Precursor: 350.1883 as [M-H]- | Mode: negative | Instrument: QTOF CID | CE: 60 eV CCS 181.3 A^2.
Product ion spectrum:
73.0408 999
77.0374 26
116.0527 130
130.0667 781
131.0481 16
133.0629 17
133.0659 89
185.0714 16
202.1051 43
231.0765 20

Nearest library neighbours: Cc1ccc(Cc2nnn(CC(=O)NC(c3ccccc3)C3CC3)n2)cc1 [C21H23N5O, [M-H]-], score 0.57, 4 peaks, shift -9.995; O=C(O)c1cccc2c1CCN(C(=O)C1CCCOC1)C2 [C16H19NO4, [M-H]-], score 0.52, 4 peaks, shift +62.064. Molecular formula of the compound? C21H25N3O2. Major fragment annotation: 133.0659 C9H9O-, 130.0667 C9H8N-, 73.0408 C2H5N2O-. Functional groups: amide; alcohol; primary amine; benzene ring; indole. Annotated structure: NC(Cc1c[nH]c2ccccc12)C(=O)NCC(CCO)c1ccccc1. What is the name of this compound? (2R)-2-amino-N-(4-hydroxy-2-phenylbutyl)-3-(1H-indol-3-yl)propanamide.
